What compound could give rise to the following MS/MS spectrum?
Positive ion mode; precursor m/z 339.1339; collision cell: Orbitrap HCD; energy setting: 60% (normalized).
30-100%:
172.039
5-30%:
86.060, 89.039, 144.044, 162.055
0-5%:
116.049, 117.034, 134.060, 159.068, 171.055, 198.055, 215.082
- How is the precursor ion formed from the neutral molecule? [M+H]+
- How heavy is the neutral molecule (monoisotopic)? 338.1267
- Annotate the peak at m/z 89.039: C7H5+
- Give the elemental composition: C19H18N2O4
- Top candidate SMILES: Cc1ccc(C2COCCN2C(=O)c2c[nH]c(=O)c3ccccc23)o1
